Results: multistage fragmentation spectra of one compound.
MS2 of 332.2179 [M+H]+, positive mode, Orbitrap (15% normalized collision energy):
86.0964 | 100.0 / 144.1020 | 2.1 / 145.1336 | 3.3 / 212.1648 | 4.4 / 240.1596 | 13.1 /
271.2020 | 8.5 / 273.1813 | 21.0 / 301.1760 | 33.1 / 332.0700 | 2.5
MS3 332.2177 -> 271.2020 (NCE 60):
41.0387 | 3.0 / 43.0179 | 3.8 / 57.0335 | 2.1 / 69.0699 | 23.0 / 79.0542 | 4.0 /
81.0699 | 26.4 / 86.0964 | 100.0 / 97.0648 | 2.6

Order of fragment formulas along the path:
C15H30N3O5+ -(CH3NO2)-> C14H27N2O3+
Molecular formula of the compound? C15H29N3O5
Resolved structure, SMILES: CNC(=O)C(NC(=O)C(CC(C)C)C(O)C(=O)NO)C(C)(C)C
State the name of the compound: Marimastat
